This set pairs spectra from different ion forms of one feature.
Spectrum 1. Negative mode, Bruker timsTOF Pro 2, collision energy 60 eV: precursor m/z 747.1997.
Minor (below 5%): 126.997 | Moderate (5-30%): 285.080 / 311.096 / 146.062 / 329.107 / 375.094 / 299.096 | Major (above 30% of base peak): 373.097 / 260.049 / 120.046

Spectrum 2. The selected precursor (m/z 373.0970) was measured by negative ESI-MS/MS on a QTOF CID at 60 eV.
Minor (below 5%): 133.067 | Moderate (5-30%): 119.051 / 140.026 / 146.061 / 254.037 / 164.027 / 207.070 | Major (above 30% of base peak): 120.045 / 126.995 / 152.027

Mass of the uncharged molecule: 374.1035 from 747.1997 as [2M-H]-; 374.1043 from 373.0970 as [M-H]-.
formula	C19H19ClN2O4
fragments	from the [M-H]- precursor, 152.027 C8H7ClN-, 146.061 C9H8NO-, 140.026 C7H7ClN-, 120.045 C7H6NO-, 119.051 C8H7O-
smiles	O1CCN(c2ccc(Cl)cc2CNC(=O)c2cccc(C(=O)O)c2)CC1
name	3-({[5-chloro-2-(morpholin-4-yl)phenyl]methyl}carbamoyl)benzoic acid
